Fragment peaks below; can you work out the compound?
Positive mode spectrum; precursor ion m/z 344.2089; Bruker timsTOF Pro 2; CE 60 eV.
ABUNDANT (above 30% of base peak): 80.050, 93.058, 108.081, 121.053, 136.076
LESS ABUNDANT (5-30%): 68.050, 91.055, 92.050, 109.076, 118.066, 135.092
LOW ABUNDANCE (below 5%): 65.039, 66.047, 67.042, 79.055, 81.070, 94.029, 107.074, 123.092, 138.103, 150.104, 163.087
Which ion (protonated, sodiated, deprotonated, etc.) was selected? [M+H]+
Composition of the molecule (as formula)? C18H25N5O2
Functional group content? amide, pyrrolidine, pyrazole
Propose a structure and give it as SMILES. Cc1c(C2CN(C(=O)c3cc[nH]c3C(C)C)CC2C(N)=O)cnn1C
